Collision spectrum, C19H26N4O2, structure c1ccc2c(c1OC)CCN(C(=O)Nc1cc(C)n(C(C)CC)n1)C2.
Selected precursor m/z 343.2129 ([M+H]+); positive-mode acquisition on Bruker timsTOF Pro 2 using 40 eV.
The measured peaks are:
High (> 30 %): 124.0514, 135.0813, 164.1080
Mid (5–30 %): 105.0705, 132.0816, 147.0811, 180.1138, 190.0872
Low (≤ 5 %): 91.0548, 96.0563, 117.0579, 149.0845, 172.0770, 175.0635
